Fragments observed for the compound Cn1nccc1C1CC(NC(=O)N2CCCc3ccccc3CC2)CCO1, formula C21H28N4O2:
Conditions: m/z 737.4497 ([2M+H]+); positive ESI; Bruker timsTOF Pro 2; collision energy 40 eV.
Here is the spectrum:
strong (>30%): 369.2278 261.1602
medium (5-30%): 205.1321 188.1079 165.1041
